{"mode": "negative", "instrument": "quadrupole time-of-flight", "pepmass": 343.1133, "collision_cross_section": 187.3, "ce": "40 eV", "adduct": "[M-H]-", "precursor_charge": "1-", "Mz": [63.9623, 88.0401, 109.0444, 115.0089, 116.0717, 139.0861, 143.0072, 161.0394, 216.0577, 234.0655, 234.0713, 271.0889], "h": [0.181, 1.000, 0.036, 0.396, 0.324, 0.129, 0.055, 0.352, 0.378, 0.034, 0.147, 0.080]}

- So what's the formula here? C15H21FN2O4S
- Elucidated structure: COCC(=O)N1CCC(NS(=O)(=O)Cc2cccc(F)c2)CC1
